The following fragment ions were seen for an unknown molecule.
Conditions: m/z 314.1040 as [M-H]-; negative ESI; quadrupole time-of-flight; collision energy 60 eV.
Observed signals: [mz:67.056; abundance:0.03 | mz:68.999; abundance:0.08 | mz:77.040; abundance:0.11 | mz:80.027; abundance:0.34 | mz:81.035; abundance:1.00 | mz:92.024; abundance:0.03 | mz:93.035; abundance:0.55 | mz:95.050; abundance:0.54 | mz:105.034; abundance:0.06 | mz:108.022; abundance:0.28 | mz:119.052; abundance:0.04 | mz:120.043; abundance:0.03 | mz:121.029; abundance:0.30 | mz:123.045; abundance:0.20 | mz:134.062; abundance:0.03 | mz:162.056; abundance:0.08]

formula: C17H17NO5
smiles: Cc1ccc(C2COCCN2C(=O)c2cccc(C(=O)O)c2)o1
name: 3-[3-(5-methylfuran-2-yl)morpholine-4-carbonyl]benzoic acid
